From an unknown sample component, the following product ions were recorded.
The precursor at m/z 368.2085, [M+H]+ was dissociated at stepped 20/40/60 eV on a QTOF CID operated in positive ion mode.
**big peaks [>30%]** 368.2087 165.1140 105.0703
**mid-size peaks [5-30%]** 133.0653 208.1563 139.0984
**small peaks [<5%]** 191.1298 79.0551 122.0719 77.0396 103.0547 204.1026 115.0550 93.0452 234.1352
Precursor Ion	C20H26N5O2+
Diagnostic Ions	77.0396 = phenyl
Formula	C20H25N5O2
Smiles	Cc1cccc2c1OC(C(=O)N1CCN(c3ccnc(N(C)C)n3)CC1)C2
